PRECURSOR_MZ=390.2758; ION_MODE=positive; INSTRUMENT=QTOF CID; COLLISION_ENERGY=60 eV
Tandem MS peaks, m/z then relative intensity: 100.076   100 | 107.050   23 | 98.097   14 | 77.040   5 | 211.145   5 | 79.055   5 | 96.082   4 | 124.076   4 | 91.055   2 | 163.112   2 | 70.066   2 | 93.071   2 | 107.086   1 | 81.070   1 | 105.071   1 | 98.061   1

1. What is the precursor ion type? [M+H]+
2. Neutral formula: C22H35N3O3
3. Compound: N-{[3-(2-methylpropoxy)phenyl]methyl}-3-[(morpholin-4-yl)methyl]piperidine-1-carboxamide
4. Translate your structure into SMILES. CC(C)COc1cccc(CNC(=O)N2CCCC(CN3CCOCC3)C2)c1
